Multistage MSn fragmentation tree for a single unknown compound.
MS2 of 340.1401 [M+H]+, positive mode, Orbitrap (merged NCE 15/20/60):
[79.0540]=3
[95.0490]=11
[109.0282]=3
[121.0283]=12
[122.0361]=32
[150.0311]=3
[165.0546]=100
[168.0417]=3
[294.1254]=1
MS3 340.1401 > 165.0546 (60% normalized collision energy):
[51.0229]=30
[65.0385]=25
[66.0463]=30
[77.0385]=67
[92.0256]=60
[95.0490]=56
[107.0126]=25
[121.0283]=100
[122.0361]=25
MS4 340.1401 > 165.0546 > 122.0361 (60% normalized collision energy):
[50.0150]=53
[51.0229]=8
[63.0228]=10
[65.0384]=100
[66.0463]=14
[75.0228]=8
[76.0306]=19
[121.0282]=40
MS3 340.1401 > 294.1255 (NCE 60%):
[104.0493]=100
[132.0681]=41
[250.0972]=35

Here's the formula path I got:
C17H18N5O3+ -(C8H9N5)-> C9H9O3+ -(C2H3O)-> C7H6O2+
C17H18N5O3+ -(H2N2O)-> C17H16N3O2+
{"formula": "C17H17N5O3", "smiles": "n1nncn1-c1cc(NC(=O)c2cccc(OC)c2OC)ccc1C"}
